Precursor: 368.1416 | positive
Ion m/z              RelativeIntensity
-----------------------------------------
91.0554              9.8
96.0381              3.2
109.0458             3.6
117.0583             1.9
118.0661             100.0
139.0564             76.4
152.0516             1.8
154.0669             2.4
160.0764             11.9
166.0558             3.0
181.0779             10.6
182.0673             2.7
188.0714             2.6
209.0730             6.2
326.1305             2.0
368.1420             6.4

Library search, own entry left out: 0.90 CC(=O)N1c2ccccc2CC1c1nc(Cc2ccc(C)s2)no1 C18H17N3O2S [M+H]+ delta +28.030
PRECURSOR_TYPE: [M+H]+
What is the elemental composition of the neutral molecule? C20H18FN3O3
Best-matching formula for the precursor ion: C20H19FN3O3+
Main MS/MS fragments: 209.0730 C10H10FN2O2+, 181.0779 C9H10FN2O+, 139.0564 C8H8FO+
Which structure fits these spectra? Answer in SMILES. COc1ccc(Cc2noc(C3Cc4ccccc4N3C(C)=O)n2)c(F)c1
Instrument: Bruker timsTOF Pro 2
Energy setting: stepped 20/40/60 eV
CCS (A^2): 183.9
